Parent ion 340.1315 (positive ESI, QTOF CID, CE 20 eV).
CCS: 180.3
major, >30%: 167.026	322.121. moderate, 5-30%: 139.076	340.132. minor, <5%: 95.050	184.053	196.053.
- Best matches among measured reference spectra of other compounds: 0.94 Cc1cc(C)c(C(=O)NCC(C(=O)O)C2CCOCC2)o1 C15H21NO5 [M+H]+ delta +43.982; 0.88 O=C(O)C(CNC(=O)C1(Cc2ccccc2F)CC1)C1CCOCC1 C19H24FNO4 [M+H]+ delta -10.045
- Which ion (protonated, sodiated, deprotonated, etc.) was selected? [M+H]+
- Determine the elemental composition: C17H22ClNO4
- Which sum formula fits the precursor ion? C17H23ClNO4+
- Main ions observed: 322.121 C17H21ClNO3+; 196.053 C10H11ClNO+; 184.053 C9H11ClNO+; 167.026 C9H8ClO+; 139.076 C8H11O2+; 95.050 C6H7O+
- What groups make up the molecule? carboxylic acid; amide; benzene ring; aryl chloride
- Inferred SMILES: Cc1cc(Cl)c(C(=O)NCC(C(=O)O)C2CCOCC2)cc1C
